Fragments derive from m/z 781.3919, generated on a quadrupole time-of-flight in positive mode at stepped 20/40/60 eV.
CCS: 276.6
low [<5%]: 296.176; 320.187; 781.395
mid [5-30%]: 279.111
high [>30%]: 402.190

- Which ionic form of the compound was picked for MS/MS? [2M+Na]+
- Empirical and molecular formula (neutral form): C21H25N5O2
- Precursor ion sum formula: C42H50N10NaO4+
- Determine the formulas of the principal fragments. 402.190 C21H25N5NaO2+
- Which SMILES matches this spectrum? C1CCc2c1c(C(=O)N(C)CCc1noc(C)n1)nn2-c1ccc(C)cc1C
